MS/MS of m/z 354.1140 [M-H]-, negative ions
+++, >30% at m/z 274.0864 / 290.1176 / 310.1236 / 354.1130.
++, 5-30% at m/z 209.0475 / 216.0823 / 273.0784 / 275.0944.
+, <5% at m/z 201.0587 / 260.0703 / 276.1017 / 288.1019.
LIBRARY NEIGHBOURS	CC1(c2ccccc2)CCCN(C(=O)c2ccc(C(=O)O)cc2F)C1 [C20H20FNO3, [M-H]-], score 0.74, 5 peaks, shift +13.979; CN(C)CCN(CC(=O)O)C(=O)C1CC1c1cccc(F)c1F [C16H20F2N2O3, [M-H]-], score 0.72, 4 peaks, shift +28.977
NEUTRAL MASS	355.1220
FORMULA	C20H18FNO4
CLASS	Benzenoids > Benzene and substituted derivatives > Biphenyls and derivatives
GROUPS	carboxylic acid; amide; methoxy; benzene ring; aryl fluoride
SMILES	COc1cccc(-c2ccc(NC(=O)C3=C(C(=O)O)CCC3)c(F)c2)c1
NAME	Vidofludimus
INSTRUMENT	Orbitrap ID-X
COLLISION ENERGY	stepped or merged NCE 20/30/60
